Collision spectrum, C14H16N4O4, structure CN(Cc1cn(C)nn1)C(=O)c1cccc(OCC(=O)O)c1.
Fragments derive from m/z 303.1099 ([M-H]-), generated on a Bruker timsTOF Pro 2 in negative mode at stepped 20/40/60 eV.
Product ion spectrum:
92.028 (9), 93.035 (14), 107.051 (2), 118.031 (4), 144.045 (4), 146.025 (10), 148.040 (4), 150.056 (47), 161.049 (4), 164.072 (8), 174.055 (2), 201.067 (3), 245.105 (100), 303.111 (27)
